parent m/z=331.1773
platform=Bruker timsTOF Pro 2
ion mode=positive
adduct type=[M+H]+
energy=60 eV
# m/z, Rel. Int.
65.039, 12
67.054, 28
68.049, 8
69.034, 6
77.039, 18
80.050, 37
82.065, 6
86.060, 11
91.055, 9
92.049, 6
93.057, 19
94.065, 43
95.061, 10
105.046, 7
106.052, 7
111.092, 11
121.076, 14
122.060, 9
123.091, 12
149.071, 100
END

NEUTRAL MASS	330.1692
FRAGMENTS	149.071 C8H9N2O+, 94.065 C6H8N+, 80.050 C5H6N+
FORMULA	C17H22N4O3
GROUPS	amide, pyrazole
SMILES	CC1Cc2c(nn(C)c2C(=O)NCc2ncoc2C2CC2)C(C)O1
